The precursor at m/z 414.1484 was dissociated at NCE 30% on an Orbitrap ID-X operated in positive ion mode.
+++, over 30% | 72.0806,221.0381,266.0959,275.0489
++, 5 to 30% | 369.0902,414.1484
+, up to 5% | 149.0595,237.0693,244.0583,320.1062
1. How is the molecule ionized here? [M+H]+
2. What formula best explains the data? C21H23N3O4S
3. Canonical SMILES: CN(C)CCN(C(=O)CCOc1ccccc1)c1nc2cc3c(cc2s1)OCO3
